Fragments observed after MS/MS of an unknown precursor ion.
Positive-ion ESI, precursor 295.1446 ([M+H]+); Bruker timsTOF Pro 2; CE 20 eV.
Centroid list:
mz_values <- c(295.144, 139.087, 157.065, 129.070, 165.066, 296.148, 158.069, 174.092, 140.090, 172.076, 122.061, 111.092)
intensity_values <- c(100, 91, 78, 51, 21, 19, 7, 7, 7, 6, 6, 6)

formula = C18H18N2O2
smiles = O=C(Nc1noc2c1CCCC2)C1C2Cc3ccccc3C21
name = N-(4,5,6,7-tetrahydro-1,2-benzoxazol-3-yl)-1H,1aH,6H,6aH-cyclopropa[a]indene-1-carboxamide
